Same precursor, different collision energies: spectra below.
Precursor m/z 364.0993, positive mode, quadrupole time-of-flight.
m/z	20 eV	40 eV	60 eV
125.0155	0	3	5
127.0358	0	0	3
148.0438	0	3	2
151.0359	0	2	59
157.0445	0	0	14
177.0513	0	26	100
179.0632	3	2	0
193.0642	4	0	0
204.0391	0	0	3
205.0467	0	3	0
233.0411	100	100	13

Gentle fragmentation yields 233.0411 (C13H7F2O2+) as the main ion, while stronger fragmentation makes 177.0513 (C11H7F2+) the main ion.
Q: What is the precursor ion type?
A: [M+H]+
Q: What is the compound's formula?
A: C18H15F2NO5
Q: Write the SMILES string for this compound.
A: O=C(O)C1COCCN1C(=O)c1ccc(Oc2ccc(F)c(F)c2)cc1
